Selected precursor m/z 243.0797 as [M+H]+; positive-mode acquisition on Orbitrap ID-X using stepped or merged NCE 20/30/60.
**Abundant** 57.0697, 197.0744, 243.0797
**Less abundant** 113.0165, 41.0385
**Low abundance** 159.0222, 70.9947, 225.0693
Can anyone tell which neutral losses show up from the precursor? CH2O2 (formic acid (or H2O + CO)) to 197.0744. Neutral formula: C10H14N2O3S. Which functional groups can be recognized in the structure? carboxylic acid; amide; thiazole. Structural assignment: CC(C)(C)C(=O)Nc1nc(CC(=O)O)cs1.
